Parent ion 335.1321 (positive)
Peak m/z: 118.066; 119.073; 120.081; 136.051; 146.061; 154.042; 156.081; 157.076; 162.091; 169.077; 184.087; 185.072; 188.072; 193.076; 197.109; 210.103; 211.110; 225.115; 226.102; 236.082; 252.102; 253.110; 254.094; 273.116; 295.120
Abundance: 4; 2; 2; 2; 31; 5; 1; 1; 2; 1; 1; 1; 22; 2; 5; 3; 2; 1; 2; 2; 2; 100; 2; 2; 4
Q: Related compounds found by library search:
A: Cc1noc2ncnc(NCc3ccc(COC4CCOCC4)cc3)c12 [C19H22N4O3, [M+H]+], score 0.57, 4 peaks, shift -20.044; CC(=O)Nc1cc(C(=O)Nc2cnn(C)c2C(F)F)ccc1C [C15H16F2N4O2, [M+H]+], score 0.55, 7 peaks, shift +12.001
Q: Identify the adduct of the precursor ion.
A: [M+H]+
Q: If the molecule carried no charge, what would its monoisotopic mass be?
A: 334.1241
Q: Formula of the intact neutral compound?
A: C16H16F2N4O2
Q: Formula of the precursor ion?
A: C16H17F2N4O2+
Q: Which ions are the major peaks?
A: 295.120 C16H15N4O2+; 210.103 C13H12N3+; 188.072 C11H10NO2+
Q: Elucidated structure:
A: CC(=O)N1CCc2cc(C(=O)Nc3c(C(F)F)n[nH]c3C)ccc21
Q: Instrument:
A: Bruker timsTOF Pro 2
Q: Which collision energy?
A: 40 eV
Q: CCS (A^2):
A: 268.4
